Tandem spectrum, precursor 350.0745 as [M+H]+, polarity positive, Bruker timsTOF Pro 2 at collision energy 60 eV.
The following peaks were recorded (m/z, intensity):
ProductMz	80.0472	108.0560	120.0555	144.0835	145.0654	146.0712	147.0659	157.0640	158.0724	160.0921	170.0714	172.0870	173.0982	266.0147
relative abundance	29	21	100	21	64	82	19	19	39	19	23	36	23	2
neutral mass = 349.0667
precursor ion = C14H16N5O2S2+
fragments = 172.0870 C10H10N3+, 170.0714 C10H8N3+, 158.0724 C9H8N3+, 146.0712 C8H8N3+, 120.0555 C6H6N3+
formula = C14H15N5O2S2
rdbe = 10
groups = sulfonamide, pyridine, piperidine, thiazole
smiles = O=S(=O)(c1cscn1)N1CCCC(c2nnc3ccccn23)C1
